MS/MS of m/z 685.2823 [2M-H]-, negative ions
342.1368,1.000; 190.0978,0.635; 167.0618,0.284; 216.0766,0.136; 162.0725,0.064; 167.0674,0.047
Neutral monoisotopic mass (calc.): 343.1445. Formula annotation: C17H18FN5O2. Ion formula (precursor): C34H35F2N10O4-. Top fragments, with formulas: 342.1368 C17H17FN5O2-. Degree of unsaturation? 11. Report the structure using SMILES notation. Cc1nc2cc(O)nn2c(C)c1CCC(=O)NCc1ccc(F)cn1. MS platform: Bruker timsTOF Pro 2. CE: 60 eV. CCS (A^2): 236.7.
